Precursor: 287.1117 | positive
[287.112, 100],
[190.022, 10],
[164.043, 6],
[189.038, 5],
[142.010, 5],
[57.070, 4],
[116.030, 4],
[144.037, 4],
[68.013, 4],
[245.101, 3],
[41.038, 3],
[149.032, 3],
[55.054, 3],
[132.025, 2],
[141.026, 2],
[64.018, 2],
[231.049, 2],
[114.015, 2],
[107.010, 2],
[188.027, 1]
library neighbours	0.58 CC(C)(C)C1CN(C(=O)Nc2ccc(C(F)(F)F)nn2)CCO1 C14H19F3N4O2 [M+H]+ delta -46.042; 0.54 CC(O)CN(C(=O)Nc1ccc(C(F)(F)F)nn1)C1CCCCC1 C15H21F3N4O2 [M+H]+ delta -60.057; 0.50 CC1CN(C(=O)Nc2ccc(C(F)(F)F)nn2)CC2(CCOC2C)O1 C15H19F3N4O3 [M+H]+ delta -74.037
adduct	[M+H]+
neutral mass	286.1041
candidate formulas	C7H19FN6OS2 (-0.5 ppm), C12H13F3N4O (+1.0 ppm), C11H20F2O4S (-2.1 ppm), C8H15N8O2P (-4.0 ppm); 18 CHNOPSFCl formulas within 5 ppm
formula	C12H13F3N4O
precursor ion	C12H14F3N4O+
groups	lactam, trifluoromethyl
smiles	CCC(C)C1=NN(c2ccc(C(F)(F)F)nn2)C(=O)C1
instrument	Orbitrap ID-X
collision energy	NCE 15/20/45/60 merged
